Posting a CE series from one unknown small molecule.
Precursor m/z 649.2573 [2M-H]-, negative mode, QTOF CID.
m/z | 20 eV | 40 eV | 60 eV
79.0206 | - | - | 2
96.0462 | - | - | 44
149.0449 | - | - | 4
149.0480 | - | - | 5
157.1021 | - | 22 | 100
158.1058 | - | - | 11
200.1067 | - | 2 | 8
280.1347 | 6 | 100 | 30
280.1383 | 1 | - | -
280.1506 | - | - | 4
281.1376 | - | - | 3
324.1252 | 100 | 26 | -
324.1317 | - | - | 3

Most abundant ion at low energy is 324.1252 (C19H18NO4-); at high energy it is 157.1021 (C12H13-).
1. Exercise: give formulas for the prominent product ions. 324.1252 C19H18NO4-, 280.1347 C18H18NO2-, 157.1021 C12H13-, 96.0462 C5H6NO-
2. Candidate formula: C19H19NO4
3. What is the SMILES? O=C(O)c1ccc(CNC(=O)C2CC23CCCc2ccccc23)o1
